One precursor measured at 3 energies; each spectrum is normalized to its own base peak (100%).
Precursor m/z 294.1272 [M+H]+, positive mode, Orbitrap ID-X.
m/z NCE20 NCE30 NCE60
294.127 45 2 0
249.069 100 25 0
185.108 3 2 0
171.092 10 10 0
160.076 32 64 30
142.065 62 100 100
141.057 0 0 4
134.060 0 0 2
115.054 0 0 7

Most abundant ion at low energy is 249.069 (C12H13N2O2S+); at high energy it is 142.065 (C10H8N+).
Elemental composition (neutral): C14H19N3O2S
Give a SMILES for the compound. N(CCS(=O)(=O)N(C)C)Cc1cccc2cccnc12
